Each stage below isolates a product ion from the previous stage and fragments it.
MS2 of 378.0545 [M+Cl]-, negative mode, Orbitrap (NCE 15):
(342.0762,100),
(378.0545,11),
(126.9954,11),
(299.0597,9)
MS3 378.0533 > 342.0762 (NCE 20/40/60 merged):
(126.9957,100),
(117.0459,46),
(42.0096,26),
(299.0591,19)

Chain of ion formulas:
C16H14Cl2N5O2- -(ClH)-> C16H13ClN5O2-
Question: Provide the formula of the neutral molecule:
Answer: C16H14ClN5O2
Question: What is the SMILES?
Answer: O=C(COc1ccc(Cl)cc1)NCc1nnnn1-c1ccccc1
